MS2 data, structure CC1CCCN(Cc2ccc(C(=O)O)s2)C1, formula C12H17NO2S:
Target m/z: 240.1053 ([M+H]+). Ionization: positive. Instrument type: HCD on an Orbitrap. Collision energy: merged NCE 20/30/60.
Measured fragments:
44.979 3.2
53.038 5.7
85.010 8.3
97.010 24.5
98.096 6.6
113.005 39.0
141.000 100.0
171.047 3.5
240.105 34.3
